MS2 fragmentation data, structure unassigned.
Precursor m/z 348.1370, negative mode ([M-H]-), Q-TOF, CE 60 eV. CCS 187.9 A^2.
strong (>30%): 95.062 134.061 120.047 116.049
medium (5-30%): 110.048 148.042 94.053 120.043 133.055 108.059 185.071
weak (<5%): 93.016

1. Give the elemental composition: C17H23N3O3S
2. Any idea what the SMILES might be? Cc1nc(S(=O)(=O)Cc2ccc(C(N)=O)cc2)n(CC(C)C)c1C
3. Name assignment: 4-({[4,5-dimethyl-1-(2-methylpropyl)-1H-imidazol-2-yl]sulfonyl}methyl)benzamide
